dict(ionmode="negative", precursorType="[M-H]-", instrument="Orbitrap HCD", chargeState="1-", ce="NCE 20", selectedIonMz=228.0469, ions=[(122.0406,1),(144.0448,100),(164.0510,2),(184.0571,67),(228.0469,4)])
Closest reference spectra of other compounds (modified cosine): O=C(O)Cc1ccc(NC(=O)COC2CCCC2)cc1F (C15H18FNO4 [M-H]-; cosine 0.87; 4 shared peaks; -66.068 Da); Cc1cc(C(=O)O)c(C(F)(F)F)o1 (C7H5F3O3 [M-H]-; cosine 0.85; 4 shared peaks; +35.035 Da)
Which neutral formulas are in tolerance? C6H8FN7S (-1.8 ppm), C8H11F4NS (-2.9 ppm), C10H9F2NO3 (-3.8 ppm); 10 CHNOPSFCl formulas within 5 ppm
Elemental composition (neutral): C10H9F2NO3
Connectivity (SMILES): CC(=O)Nc1ccccc1C(F)(F)C(=O)O
